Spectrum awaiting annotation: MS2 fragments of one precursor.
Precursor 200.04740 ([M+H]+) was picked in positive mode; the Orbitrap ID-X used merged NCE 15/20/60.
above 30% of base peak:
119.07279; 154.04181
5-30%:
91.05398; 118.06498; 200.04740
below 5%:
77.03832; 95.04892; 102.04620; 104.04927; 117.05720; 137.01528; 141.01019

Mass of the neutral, [M+H]+ basis: 200.04740 - 1.0073 = 199.0401 Da
formula_candidates=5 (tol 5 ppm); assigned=C9H10ClNO2; error=+0.6 ppm; rdbe=5
Assigned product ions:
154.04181 C8H9ClN+, loss of formic acid (or H2O + CO) (CH2O2)
119.07279 C8H9N+, loss of CH2ClO2
118.06498 C8H8N+, loss of CH3ClO2
117.05720 C8H7N+, loss of CH4ClO2
91.05398 C7H7+, loss of C2H4ClNO2; benzyl/tropylium
Fragment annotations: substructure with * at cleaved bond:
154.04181 *C(N)Cc1ccccc1Cl
119.07279 *c1ccccc1CC(*)N
118.06498 *c1ccccc1CC(*)N
117.05720 *c1ccccc1CC(*)N
The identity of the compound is NC(Cc1ccccc1Cl)C(=O)O, formula C9H10ClNO2.
